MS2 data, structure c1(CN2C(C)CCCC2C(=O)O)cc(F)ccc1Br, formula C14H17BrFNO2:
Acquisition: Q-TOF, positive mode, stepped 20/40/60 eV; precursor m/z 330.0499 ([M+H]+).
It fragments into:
strong (>30%): 186.956 330.051
medium (5-30%): 107.030 108.037 284.045
weak (<5%): 98.097 142.087
